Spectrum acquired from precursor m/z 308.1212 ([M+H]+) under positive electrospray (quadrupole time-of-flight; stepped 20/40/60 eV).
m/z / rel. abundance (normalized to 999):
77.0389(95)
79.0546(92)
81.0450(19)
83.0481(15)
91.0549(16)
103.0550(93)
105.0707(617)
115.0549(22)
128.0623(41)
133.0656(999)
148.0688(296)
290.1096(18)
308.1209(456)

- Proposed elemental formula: C15H15F2N3O2
- Structure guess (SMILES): c1ccc2c(c1)OCCC2C(=O)Nc1ccn(CC(F)F)n1
